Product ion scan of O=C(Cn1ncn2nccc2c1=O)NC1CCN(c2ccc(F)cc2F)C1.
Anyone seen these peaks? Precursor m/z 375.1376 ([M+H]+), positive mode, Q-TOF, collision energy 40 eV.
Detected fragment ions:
95.0245 / 0.12
140.0310 / 0.11
142.0466 / 0.07
149.0462 / 1.00
177.0408 / 0.02
180.0622 / 0.03
182.0779 / 0.30
Ion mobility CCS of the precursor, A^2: 185.5
